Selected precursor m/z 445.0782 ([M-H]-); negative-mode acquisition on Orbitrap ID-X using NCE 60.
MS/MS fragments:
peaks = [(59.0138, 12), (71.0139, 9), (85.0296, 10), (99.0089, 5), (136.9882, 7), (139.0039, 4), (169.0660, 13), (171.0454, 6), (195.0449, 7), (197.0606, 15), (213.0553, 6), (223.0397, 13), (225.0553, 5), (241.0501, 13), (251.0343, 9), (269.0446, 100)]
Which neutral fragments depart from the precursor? C6H8O6 (an anhydro-hexuronic acid) to 269.0446. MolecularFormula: C21H18O11. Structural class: Phenylpropanoids and polyketides > Flavonoids > Flavonoid glycosides. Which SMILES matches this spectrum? O=C(O)C1OC(Oc2cc3oc(-c4ccccc4)cc(=O)c3c(O)c2O)C(O)C(O)C1O. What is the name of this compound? Baicalin. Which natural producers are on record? Scutellaria baicalensis, Scutellaria lateriflora, Scutellaria barbata and others.
